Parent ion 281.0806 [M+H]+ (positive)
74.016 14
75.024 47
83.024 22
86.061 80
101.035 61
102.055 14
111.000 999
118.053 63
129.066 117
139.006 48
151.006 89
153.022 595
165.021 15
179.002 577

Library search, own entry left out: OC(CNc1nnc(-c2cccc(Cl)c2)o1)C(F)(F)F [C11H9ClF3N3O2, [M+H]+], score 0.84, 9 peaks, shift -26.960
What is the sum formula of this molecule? C12H13ClN4O2
Can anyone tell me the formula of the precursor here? C12H14ClN4O2+
What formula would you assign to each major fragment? 179.002 C8H4ClN2O+; 153.022 C7H6ClN2+; 151.006 C7H4ClN2+; 118.053 C7H6N2+; 111.000 C6H4Cl+; 86.061 C4H8NO+; 75.024 C6H3+
Can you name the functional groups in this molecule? amide; benzene ring; aryl chloride
Structure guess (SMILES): c1(Cl)cccc(-c2noc(NCC(=O)NCC)n2)c1
Instrument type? Bruker timsTOF Pro 2
Collision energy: 40 eV
CCS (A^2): 165.0
